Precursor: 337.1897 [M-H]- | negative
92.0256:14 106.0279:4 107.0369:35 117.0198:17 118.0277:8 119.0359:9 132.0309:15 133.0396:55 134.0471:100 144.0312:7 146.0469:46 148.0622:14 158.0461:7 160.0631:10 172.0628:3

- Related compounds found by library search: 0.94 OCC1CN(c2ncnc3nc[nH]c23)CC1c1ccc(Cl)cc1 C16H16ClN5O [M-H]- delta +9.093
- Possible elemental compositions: C17H22N8 (+0.7 ppm), C15H31ClN2O4 (-0.8 ppm), C13H28ClFN6O (-8.1 ppm); 28 CHNOPSFCl formulas within 10 ppm
- Assigned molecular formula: C17H22N8
- Elemental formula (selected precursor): C17H21N8-
- Major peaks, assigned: 160.0631 C7H6N5-; 148.0622 C6H6N5-; 146.0469 C6H4N5-; 134.0471 C5H4N5-; 133.0396 C5H3N5-; 132.0309 C5H2N5-; 117.0198 C5HN4-; 92.0256 C4H2N3-
- 2D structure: c1nc(N2CCCC(c3nnc4n3CCCCC4)C2)c2[nH]cnc2n1
- Proper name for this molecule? 6-(3-{5H,6H,7H,8H,9H-[1,2,4]triazolo[4,3-a]azepin-3-yl}piperidin-1-yl)-7H-purine
- MS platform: Bruker timsTOF Pro 2
- Energy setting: 60 eV
- Collision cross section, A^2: 182.4
